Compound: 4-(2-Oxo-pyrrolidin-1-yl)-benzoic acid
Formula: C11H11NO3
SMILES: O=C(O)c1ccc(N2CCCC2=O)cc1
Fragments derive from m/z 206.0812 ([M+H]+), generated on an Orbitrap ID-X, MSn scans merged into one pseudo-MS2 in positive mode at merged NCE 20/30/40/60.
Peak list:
{"msms": {"162.091": [100, "C10H12NO+"],"206.081": [61, "C11H12NO3+"],"188.070": [22, "C11H10NO2+"],"69.033": [21, "C4H5O+"],"160.076": [11, "C10H10NO+"],"106.065": [10, "C7H8N+"],"41.039": [9, "C3H5+"],"178.086": [8, "C10H12NO2+"],"104.049": [5, "C7H6N+"],"117.057": [4, "C8H7N+"],"132.044": [3, "C8H6NO+"],"95.049": [3, "C6H7O+"],"144.081": [3, "C10H10N+"],"115.054": [3, "C9H7+"],"77.038": [2, "C6H5+"],"51.023": [2, "C4H3+"]}}
